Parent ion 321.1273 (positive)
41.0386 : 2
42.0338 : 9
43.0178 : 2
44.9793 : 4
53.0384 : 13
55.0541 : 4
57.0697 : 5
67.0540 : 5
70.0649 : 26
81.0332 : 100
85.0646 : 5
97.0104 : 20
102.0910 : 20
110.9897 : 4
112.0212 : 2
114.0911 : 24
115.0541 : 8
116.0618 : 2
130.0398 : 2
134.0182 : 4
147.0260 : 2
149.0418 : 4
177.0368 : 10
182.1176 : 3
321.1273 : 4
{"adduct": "[M+H]+", "neutral_mass": "320.1195", "formula": "C16H20N2O3S", "precursor_ion": "C16H21N2O3S+", "smiles": "O=C(NCc1cccs1)N(Cc1ccco1)C1CCOCC1", "instrument": "Orbitrap ID-X, MSn scans merged into one pseudo-MS2", "collision_energy": "merged NCE 15/20/40/60"}
